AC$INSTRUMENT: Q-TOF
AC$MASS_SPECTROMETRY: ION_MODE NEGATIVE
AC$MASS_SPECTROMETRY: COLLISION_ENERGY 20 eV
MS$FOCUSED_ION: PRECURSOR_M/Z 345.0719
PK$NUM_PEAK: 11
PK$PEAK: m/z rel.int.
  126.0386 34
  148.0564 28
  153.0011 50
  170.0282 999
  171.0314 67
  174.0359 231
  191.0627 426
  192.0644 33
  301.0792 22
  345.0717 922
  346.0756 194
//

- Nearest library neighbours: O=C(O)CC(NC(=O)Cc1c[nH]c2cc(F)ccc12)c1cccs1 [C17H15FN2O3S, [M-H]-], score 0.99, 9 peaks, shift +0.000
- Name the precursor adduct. [M-H]-
- What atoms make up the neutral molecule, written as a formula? C17H15FN2O3S
- Major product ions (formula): 191.0627 C10H8FN2O-, 174.0359 C10H5FNO-, 170.0282 C7H8NO2S-, 153.0011 C7H5O2S-, 126.0386 C6H8NS-
- Predicted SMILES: O=C(O)CC(NC(=O)Cc1c[nH]c2ccc(F)cc12)c1cccs1
- What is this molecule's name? 3-[2-(5-fluoro-1H-indol-3-yl)acetamido]-3-(thiophen-2-yl)propanoic acid
